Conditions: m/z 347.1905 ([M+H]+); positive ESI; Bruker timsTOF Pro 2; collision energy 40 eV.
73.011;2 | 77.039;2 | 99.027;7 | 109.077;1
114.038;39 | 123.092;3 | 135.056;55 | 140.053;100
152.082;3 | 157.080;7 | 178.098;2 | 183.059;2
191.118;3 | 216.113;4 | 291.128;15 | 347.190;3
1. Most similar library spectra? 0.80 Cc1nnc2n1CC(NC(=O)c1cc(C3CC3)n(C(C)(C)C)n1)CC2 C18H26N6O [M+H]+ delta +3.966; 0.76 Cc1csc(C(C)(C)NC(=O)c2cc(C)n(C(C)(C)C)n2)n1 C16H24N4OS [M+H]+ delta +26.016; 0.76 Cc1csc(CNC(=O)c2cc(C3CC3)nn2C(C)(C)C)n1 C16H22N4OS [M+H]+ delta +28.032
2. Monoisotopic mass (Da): 346.1827
3. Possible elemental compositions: C12H25F3N4O4 (+1.3 ppm), C18H26N4OS (+1.4 ppm), C23H23FN2 (-3.8 ppm), C9H25F2N8O2P (+7.5 ppm), C14H28F2O7 (+8.4 ppm); 40 CHNOPSFCl formulas within 10 ppm
4. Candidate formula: C18H26N4OS
5. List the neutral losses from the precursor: C4H8 (butene) to 291.128
6. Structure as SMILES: Cc1nc(C)c(C(C)NC(=O)c2cc(C3CC3)nn2C(C)(C)C)s1
